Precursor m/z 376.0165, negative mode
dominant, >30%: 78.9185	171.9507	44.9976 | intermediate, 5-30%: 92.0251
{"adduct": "[M+HCOO]-", "formula": "C12H10BrN7", "fragments": "92.0251 C4H2N3-; 78.9185 Br-", "smiles": "Brc1cnc(NCc2cn(-c3ccncc3)nn2)nc1", "instrument": "Orbitrap ID-X, MSn scans merged into one pseudo-MS2", "collision_energy": "NCE 15/20/40/60 merged"}
